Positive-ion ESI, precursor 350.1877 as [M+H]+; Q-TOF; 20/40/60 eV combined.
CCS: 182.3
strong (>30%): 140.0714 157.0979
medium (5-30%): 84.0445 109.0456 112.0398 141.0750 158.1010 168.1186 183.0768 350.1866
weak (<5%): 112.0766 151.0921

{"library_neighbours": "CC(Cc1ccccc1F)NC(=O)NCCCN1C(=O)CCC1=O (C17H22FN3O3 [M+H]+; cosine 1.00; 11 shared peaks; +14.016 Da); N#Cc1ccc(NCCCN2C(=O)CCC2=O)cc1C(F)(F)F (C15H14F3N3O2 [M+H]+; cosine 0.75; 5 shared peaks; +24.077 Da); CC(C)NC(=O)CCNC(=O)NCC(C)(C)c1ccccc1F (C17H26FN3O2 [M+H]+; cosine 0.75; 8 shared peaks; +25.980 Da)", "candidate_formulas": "C18H24FN3O3 (+0.7 ppm), C19H28NO3P (-0.7 ppm), C18H27N3O2S (-5.7 ppm), C13H27N5O4S (+5.9 ppm), C14H28FN5S2 (+9.8 ppm); 37 CHNOPSFCl formulas within 10 ppm", "formula": "C18H24FN3O3", "smiles": "CC(C)(CNC(=O)NCCCN1C(=O)CCC1=O)c1ccccc1F"}
